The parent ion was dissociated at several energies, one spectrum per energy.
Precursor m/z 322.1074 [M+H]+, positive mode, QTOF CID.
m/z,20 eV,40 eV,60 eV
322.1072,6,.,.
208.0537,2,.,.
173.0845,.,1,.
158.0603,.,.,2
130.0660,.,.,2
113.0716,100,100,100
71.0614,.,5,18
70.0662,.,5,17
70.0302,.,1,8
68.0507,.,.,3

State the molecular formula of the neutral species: C14H16ClN5O2
Top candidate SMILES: C1CN(CCn2cc(-c3ccc(OC)cc3Cl)nn2)C(=O)N1
